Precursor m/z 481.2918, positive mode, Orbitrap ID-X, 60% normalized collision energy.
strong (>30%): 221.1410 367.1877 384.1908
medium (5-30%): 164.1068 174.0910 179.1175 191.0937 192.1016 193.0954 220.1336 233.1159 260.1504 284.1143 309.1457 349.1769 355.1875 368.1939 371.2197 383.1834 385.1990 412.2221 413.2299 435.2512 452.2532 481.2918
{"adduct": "[M+H]+", "neutral_mass": "480.2849", "candidate_formulas": "C24H38F2N6S (-0.3 ppm), C26H36N6O3 (-0.8 ppm), C28H39F3O3 (-1.3 ppm), C24H45ClO7 (-1.8 ppm); 56 CHNOPSFCl formulas within 5 ppm", "formula": "C26H36N6O3", "precursor_ion": "C26H37N6O3+", "fragments": "452.2532 C24H32N6O3+; 435.2512 C24H31N6O2+; 413.2299 C21H29N6O3+; 384.1908 C19H24N6O3+; 383.1834 C19H23N6O3+; 367.1877 C19H23N6O2+; 355.1875 C18H23N6O2+; 192.1016 C11H14NO2+", "rdbe": "12", "class": "Organoheterocyclic compounds > Piperidines > Phenylpiperidines", "smiles": "CCOc1cc(N2CCC(O)CC2)ccc1Nc1ncc2c(n1)N(C1CCCC1)CCC(=O)N2C", "name": "Mps1-IN-2"}
